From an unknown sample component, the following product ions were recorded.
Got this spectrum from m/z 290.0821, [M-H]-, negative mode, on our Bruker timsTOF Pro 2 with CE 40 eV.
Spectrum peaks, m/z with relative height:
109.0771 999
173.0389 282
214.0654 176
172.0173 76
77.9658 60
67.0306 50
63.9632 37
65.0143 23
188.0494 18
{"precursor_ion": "C10H16N3O5S-", "formula": "C10H17N3O5S", "groups": "carboxylic acid; methoxy; sulfonamide; pyrazole", "smiles": "OC(=O)C(COC)NS(=O)(=O)c1cnn(C(C)C)c1"}
